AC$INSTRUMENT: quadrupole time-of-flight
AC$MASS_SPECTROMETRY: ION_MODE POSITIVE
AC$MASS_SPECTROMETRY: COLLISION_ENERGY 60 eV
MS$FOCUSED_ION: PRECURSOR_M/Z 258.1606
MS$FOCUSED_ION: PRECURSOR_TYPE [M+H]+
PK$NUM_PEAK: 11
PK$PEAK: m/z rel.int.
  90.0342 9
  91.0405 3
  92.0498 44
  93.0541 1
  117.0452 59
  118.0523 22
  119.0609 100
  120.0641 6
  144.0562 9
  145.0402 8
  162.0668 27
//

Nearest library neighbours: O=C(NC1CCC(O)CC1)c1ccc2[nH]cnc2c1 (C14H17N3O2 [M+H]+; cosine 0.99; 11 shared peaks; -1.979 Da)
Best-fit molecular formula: C15H19N3O
Q: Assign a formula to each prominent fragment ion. 162.0668 C8H8N3O+, 145.0402 C8H5N2O+, 144.0562 C8H6N3+, 119.0609 C7H7N2+, 117.0452 C7H5N2+, 92.0498 C6H6N+
Can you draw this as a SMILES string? CC1CCCCC1NC(=O)c1ccc2[nH]cnc2c1
